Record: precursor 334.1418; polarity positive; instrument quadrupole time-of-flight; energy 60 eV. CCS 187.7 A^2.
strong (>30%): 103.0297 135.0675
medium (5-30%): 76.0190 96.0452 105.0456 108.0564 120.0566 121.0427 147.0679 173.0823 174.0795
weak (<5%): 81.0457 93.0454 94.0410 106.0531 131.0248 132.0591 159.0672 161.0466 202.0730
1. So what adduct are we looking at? [M+H]+
2. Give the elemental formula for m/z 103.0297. C6H3N2+
3. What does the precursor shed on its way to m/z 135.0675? C11H9N3O
4. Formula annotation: C17H15N7O
5. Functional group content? amide; aniline nitrogen; nitrile; pyridine; pyrrolidine; imidazole
6. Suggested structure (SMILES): N#Cc1ccc(C(=O)N2CCC(Nc3ccc4nccn4n3)C2)nc1
